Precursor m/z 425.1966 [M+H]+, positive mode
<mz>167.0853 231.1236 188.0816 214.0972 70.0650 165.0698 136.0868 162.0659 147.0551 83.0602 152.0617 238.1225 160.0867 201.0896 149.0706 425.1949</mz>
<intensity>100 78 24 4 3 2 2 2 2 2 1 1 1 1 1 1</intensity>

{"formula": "C26H24N4O2", "fragments": "231.1236 C12H15N4O+; 188.0816 C10H10N3O+; 167.0853 C13H11+", "rdbe": "17", "smiles": "O=C(C(c1ccccc1)c1ccccc1)N1CCN(c2ccc(-c3ccco3)nn2)CC1", "instrument": "Orbitrap ID-X", "collision_energy": "45% (normalized)"}
